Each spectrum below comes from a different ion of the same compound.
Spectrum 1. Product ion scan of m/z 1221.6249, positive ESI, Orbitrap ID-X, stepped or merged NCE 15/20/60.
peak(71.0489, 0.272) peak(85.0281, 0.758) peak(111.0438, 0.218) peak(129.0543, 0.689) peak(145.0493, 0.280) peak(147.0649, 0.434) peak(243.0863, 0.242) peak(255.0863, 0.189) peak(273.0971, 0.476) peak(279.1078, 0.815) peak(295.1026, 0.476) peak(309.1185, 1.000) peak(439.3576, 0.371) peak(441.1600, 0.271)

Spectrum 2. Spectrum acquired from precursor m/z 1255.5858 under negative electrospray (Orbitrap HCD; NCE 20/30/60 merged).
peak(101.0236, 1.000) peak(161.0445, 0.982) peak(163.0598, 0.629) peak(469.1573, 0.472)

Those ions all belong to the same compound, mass 1220.6176 from 1221.6249 as [M+H]+; 1220.6164 from 1255.5858 as [M+Cl]-.
Question: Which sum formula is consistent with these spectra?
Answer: C59H96O26
Question: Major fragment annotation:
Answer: from the [M+H]+ precursor, 309.1185 C12H21O9+, 279.1078 C11H19O8+, 273.0971 C12H17O7+, 129.0543 C6H9O3+, 85.0281 C4H5O2+
Question: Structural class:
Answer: Prenol lipids
Question: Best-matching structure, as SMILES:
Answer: CC1OC(OC2C(CO)OC(OCC3OC(OC(=O)C45CCC(C)(C)CC4C4=CCC6C7(C)CCC(OC8OCC(O)C(O)C8OC8OC(CO)C(O)C(O)C8O)C(C)(C)C7CCC6(C)C4(C)CC5)C(O)C(O)C3O)C(O)C2O)C(O)C(O)C1O
Question: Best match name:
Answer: Ciwujianoside A1
